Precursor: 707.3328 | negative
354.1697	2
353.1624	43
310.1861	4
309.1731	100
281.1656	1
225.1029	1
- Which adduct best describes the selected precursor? [2M-H]-
- Chemical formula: C19H22N4O3
- Compound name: 1-[1-(4-cyclobutylbenzoyl)piperidin-4-yl]-1H-1,2,3-triazole-4-carboxylic acid
- Inferred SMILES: O=C(O)c1cn(C2CCN(C(=O)c3ccc(C4CCC4)cc3)CC2)nn1
- MS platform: Bruker timsTOF Pro 2
- CE: 20 eV
- CCS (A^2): 281.7
